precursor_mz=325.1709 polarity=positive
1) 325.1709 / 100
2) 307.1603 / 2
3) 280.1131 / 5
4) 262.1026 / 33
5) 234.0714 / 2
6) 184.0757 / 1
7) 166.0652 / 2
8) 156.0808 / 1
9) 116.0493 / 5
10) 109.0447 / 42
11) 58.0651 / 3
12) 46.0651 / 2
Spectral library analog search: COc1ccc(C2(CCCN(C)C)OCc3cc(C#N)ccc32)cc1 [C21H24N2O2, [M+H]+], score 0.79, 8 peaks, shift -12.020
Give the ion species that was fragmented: [M+H]+
Identify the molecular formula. C20H21FN2O
Which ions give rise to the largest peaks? 280.1131 C18H15FNO+, 262.1026 C18H13FN+, 116.0493 C8H6N+, 109.0447 C7H6F+, 58.0651 C3H8N+
How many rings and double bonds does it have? 11
Q: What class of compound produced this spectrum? Benzene and substituted derivatives / Phenylbutylamines
Q: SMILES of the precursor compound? C(#N)c1ccc2c(c1)COC2(CCCN(C)C)c1ccc(F)cc1
What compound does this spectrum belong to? Escitalopram
Which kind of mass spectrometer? Orbitrap ID-X
Which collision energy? NCE 20%
